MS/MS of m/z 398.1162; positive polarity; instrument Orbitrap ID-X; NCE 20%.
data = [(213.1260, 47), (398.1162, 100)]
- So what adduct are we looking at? [M+H]+
- What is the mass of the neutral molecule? 397.1096
- MolecularFormula: C20H19N3O4S
- Which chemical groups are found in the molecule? aniline nitrogen; sulfonamide; benzene ring; imidazole
- Which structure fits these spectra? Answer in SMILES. O=S(=O)(Nc1ccccc1-c1cn2c(n1)CCCC2)c1ccc2c(c1)OCO2
